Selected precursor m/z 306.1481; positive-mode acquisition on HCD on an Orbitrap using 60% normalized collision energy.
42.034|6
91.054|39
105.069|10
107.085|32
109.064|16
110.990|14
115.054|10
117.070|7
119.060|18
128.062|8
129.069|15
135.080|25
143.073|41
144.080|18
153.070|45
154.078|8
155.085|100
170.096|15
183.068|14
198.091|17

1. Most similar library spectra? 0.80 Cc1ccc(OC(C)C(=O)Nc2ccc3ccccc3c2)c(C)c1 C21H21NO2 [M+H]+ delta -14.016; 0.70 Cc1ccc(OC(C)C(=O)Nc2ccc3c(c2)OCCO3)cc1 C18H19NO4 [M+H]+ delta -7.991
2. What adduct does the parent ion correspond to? [M+H]+
3. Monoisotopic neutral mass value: 305.1416
4. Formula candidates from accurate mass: C12H20F5NO2 (-2.0 ppm), C20H19NO2 (-2.5 ppm), C13H16FN7O (+2.6 ppm), C11H21FN5O2P (-2.8 ppm); 14 CHNOPSFCl formulas within 5 ppm
5. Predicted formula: C20H19NO2
6. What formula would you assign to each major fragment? 143.073 C10H9N+; 107.085 C8H11+; 91.054 C7H7+
7. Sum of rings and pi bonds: 12
8. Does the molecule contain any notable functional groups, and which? amide; benzene ring
9. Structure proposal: Cc1ccc(OC(C)C(=O)Nc2cccc3ccccc23)cc1
10. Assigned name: 2-(4-methylphenoxy)-N-(1-naphthyl)propanamide
